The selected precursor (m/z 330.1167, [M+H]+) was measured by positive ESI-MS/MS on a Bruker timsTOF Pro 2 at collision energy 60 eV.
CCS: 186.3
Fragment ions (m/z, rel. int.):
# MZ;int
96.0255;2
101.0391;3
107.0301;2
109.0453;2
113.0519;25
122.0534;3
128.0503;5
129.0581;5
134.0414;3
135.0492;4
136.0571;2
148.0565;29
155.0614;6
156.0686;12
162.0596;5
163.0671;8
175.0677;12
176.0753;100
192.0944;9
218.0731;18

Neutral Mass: 329.1088
Precursor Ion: C16H14F2N5O+
Fragments: 218.0731 C11H9FN3O+; 163.0671 C9H8FN2+
Diagnostic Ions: 109.0453 = fluorobenzyl
Formula: C16H13F2N5O
Rdbe: 12
Groups: urea; benzene ring; pyridine; imidazole; aryl fluoride
Smiles: O=C(NCc1ccc(-n2ccnc2)c(F)c1)Nc1ccncc1F
